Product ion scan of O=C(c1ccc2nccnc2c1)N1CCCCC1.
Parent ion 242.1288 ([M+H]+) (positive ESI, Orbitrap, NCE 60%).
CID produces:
(157.040 | 100)(C9H5N2O+) (147.055 | 65) (157.051 | 28) (69.070 | 16)(C5H9+) (129.045 | 15)(C8H5N2+) (41.039 | 5)(C3H5+) (120.044 | 3) (131.060 | 2)(C8H7N2+)
